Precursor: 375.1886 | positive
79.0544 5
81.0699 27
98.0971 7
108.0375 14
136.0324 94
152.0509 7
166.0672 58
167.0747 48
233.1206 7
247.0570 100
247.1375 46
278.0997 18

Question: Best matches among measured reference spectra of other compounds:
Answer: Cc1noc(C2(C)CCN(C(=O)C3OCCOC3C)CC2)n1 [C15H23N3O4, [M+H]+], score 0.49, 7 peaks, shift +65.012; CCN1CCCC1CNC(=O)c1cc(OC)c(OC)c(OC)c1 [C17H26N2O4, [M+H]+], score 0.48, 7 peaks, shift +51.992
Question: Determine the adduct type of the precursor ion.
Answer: [M+H]+
Question: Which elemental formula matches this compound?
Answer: C21H24F2N2O2
Question: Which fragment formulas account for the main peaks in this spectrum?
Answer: 247.0570 C14H9F2O2+; 136.0324 C8H5FO+; 81.0699 C6H9+
Question: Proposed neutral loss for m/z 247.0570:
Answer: C7H16N2
Question: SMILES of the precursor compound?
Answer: CN(C(=O)c1ccc(F)c(COc2ccc(F)cc2)c1)C1CCC(N)CC1
Question: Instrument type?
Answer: Bruker timsTOF Pro 2
Question: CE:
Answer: 40 eV
Question: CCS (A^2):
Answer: 194.0
